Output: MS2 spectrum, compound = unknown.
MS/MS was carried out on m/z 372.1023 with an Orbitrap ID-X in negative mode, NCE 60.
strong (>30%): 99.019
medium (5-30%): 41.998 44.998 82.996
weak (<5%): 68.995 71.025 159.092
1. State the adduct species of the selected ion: [M+HCOO]-
2. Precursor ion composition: C18H18N3O4S-
3. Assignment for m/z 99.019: C3H3N2O2-
4. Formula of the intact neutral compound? C17H17N3O2S
5. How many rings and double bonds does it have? 11
6. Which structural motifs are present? amide, benzene ring, indole, thiophene
7. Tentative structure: O=C(CNC(=O)c1cccs1)NCCc1c[nH]c2ccccc12
8. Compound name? N-[2-(1H-indol-3-yl)ethyl]-2-[(thiophen-2-yl)formamido]acetamide
